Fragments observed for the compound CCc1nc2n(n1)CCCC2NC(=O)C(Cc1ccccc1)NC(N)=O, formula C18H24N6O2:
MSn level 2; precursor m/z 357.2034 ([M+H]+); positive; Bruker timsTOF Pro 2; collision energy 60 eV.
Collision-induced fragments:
mz,intensity
68.0498,4
77.0388,7
83.0605,6
91.0546,5
93.0702,7
95.0605,2
103.0547,36
120.0812,85
128.0497,2
150.1028,100
165.1138,2
167.1297,3
